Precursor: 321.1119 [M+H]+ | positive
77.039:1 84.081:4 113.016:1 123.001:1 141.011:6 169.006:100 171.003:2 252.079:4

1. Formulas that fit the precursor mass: C8H16F4N6OS (+1.2 ppm), C15H17ClN4O2 (+1.9 ppm), C11H22ClFO7 (+2.5 ppm), C11H23Cl2FN2O3 (-7.3 ppm); 69 CHNOPSFCl formulas within 10 ppm
2. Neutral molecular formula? C15H17ClN4O2
3. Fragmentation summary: 252.079 C13H15ClNO2+, 169.006 C8H6ClO2+, 141.011 C7H6ClO+, 84.081 C5H10N+
4. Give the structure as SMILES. O=C(O)c1ccc(Cl)c(CN2CCCC(n3cncn3)C2)c1
5. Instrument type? Bruker timsTOF Pro 2
6. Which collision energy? 40 eV
7. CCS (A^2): 175.6
